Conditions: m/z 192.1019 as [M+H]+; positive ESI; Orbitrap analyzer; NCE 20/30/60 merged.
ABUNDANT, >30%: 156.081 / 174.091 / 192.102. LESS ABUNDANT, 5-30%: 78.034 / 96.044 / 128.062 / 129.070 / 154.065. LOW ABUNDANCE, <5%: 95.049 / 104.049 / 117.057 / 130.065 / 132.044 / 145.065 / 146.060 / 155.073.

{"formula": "C11H13NO2", "smiles": "O=C(O)c1ccccc1N1CCCC1"}
